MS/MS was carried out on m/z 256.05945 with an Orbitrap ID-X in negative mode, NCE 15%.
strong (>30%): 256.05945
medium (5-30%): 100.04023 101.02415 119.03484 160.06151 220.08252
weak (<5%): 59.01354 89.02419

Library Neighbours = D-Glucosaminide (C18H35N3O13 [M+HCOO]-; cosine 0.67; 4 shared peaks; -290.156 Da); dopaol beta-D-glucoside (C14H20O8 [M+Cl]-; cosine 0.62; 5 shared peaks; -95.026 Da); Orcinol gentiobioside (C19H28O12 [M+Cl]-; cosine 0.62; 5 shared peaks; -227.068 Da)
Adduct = [M+Cl]-
Formula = C8H15NO6
Fragments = 220.08252 C8H14NO6-; 160.06151 C6H10NO4-; 119.03484 C4H7O4-; 101.02415 C4H5O3-; 100.04023 C4H6NO2-; 89.02419 C3H5O3-; 59.01354 C2H3O2-
Neutral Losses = ClH (hydrogen chloride) to 220.08252
Class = Organic oxygen compounds > Organooxygen compounds
Smiles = C(C=O)(NC(C)=O)C(O)C(O)C(O)CO
